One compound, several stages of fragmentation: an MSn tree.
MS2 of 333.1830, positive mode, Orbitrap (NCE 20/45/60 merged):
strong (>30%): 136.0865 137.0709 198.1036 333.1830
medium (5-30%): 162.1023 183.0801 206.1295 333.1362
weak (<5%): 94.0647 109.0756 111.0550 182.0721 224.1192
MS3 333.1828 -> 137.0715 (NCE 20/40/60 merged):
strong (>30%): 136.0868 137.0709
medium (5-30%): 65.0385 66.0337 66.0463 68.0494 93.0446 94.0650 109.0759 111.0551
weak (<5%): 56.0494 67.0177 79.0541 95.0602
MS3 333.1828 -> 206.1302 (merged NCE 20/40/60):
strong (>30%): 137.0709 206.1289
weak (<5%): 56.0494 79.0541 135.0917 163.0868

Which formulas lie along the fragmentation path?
C16H22FN6O+ -(C9H13FN4)-> C7H9N2O+
C16H22FN6O+ -(C5H6FN3)-> C11H16N3O+
adduct: [M+H]+
formula: C16H21FN6O
smiles: Cc1ccnc(N2CCN(c3nc(C(C)C)c(F)c(=O)[nH]3)CC2)n1
name: 5-fluoro-2-[4-(4-methylpyrimidin-2-yl)piperazin-1-yl]-6-(propan-2-yl)-3,4-dihydropyrimidin-4-one
